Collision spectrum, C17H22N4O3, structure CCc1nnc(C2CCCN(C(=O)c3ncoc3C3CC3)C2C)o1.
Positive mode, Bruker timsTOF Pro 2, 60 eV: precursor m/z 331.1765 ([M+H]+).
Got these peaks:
major: 80.0501 [C5H6N+], 108.0447 [C6H6NO+]
moderate: 69.0340 [C4H5O+], 71.0611 [C3H7N2+], 78.0341 [C5H4N+], 81.0336 [C5H5O+], 81.0706 [C6H9+], 94.0295 [C5H4NO+], 136.0396 [C7H6NO2+], 151.0868 [C8H11N2O+], 153.1029 [C8H13N2O+], 179.1180 [C10H15N2O+]
Collision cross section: 178.0
